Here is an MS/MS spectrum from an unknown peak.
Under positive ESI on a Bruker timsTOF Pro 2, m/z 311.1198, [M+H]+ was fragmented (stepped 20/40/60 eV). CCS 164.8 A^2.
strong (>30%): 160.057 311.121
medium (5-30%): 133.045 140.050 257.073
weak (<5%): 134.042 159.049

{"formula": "C18H15FN2O2", "smiles": "c1c(F)cc(CN2C(=O)C3CC=CCC3C2=O)c2ncccc12", "name": "2-[(6-fluoroquinolin-8-yl)methyl]-2,3,3a,4,7,7a-hexahydro-1H-isoindole-1,3-dione"}
